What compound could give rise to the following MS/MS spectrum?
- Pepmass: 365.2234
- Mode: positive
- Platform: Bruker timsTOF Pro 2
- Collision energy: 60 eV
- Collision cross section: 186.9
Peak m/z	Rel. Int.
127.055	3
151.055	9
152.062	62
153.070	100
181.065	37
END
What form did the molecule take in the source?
[M+H]+
Formula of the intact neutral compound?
C23H28N2O2
2D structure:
C1(CN2CCCN(C(=O)c3ccccc3-c3ccccc3)CC2)CCCO1
